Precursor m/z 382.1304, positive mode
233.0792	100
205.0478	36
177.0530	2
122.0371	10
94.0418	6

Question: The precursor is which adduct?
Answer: [M+H]+
Question: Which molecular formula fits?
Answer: C16H22F3NO4S
Question: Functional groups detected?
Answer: sulfone, tertiary amine, benzene ring, trifluoromethyl
Question: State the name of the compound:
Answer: 4-{[3-ethoxy-4-(2,2,2-trifluoroethoxy)phenyl]methyl}-1lambda6,4-thiazepane-1,1-dione
Question: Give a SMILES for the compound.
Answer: CCOc1cc(CN2CCCS(=O)(=O)CC2)ccc1OCC(F)(F)F
Question: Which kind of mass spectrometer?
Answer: Bruker timsTOF Pro 2
Question: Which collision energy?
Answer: 20/40/60 eV combined
Question: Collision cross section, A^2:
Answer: 187.6
